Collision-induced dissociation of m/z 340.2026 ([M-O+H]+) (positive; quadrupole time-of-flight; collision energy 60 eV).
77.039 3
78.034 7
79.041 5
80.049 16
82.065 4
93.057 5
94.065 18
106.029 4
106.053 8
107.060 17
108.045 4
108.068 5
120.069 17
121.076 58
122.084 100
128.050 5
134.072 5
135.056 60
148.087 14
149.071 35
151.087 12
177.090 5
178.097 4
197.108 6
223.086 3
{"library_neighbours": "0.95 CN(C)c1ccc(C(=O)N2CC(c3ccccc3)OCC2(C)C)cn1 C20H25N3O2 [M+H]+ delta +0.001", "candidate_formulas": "C13H31ClN5O2P (-0.4 ppm), C12H27ClFN7O2 (+1.0 ppm), C20H25N3O3 (+1.8 ppm), C11H30N7O2PS (-4.8 ppm), C20H28ClF2N (+6.8 ppm); 45 CHNOPSFCl formulas within 10 ppm", "formula": "C20H25N3O3", "smiles": "COc1ccccc1C1CCN(C(=O)c2c[nH]nc2C2CCOCC2)C1"}
